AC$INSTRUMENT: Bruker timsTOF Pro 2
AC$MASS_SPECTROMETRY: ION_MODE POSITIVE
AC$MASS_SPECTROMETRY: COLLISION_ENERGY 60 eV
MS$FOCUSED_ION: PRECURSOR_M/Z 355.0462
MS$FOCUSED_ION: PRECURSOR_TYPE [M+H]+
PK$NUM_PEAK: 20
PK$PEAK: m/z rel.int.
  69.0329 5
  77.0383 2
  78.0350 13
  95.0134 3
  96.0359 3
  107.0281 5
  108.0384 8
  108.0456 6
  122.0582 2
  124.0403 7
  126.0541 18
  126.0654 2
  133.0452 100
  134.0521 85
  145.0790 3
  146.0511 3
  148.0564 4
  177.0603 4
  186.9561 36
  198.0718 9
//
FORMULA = C15H16BrFN2O2
SMILES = CNC(=O)C1(C(=O)NC2CC2c2ccc(Br)c(F)c2)CC1
